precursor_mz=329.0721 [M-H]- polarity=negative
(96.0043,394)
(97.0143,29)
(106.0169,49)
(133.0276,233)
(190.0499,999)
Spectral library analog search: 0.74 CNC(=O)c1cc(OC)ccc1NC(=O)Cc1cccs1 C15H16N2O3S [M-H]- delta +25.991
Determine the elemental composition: C15H14N4O3S
List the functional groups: amide, pyridine, thiophene, pyrimidine
Which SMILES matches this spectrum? Cn1c(=O)c2cc(NC(=O)Cc3cccs3)cnc2n(C)c1=O
Which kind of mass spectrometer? Bruker timsTOF Pro 2
Collision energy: 60 eV
Collision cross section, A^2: 179.3
